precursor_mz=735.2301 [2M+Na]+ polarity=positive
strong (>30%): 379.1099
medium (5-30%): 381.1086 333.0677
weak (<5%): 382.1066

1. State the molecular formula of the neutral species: C19H20N2O3S
2. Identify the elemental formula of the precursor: C38H40N4NaO6S2+
3. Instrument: Bruker timsTOF Pro 2
4. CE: 40 eV
5. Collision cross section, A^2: 257.9
